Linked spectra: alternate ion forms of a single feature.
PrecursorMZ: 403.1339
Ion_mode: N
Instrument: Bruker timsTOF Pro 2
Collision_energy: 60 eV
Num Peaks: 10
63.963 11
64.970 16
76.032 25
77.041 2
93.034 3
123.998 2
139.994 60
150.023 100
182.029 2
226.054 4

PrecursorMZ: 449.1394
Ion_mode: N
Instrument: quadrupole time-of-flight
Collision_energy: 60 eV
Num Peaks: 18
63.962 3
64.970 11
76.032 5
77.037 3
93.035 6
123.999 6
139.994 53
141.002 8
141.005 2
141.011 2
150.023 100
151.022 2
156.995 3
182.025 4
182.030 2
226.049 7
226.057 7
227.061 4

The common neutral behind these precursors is 404.1412 from 403.1339 as [M-H]-; 404.1412 from 449.1394 as [M+HCOO]-.
- what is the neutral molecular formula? C20H24N2O5S
- Which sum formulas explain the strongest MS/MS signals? from the [M-H]- precursor, 150.023 C4H8NO3S-; 139.994 C6H4O2S-; 76.032 C6H4-; 64.970 HO2S-; 63.963 O2S-
- Proposed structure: COc1ccc(S(=O)(=O)N2CCOCC2)cc1C(=O)Nc1cc(C)cc(C)c1
